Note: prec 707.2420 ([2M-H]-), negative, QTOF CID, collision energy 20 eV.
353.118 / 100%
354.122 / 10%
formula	C16H22N2O5S
